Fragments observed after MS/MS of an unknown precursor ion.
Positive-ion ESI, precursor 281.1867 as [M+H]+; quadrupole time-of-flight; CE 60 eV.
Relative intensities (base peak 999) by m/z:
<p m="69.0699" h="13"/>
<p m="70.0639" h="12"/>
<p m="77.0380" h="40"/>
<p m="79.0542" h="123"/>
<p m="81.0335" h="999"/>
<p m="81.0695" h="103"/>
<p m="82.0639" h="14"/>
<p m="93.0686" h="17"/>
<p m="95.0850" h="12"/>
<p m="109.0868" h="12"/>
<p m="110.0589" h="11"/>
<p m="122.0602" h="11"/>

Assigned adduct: [M+H]+. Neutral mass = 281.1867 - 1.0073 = 280.1794 Da.
13 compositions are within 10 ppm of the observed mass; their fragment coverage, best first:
C15H24N2O3 +2.6 ppm, 100%
C13H21FN6 -6.2 ppm, 100%
C9H25N6O2P +6.3 ppm, 13%
Tie-break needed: C15H24N2O3 = C13H21FN6 on fragment coverage. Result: C15H24N2O3 (+2.6 ppm, RDBE 5).
Proposed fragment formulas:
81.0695 C6H9+, loss of C9H16N2O3
81.0335 C5H5O+, loss of C10H20N2O2
79.0542 C6H7+, loss of C9H18N2O3
Portions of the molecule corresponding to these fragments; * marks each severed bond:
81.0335 *Cc1ccco1
Best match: CC(C)(C)C1OCCC1CNC(=O)NCc1ccco1 [C15H24N2O3]
